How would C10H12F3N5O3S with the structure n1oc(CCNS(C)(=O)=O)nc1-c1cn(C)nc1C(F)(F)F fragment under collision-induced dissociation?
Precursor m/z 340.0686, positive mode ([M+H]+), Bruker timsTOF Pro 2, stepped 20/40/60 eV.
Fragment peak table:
         m/e       I(rel)
-------------------------
     108.012          100
     191.054           46
     171.048           36
     150.023           29
     225.059           16
     181.053           15
     300.057           11
     340.070            9
     320.063            6
     156.038            6
     151.042            4
      78.986            4
     134.036            3
     245.066            2
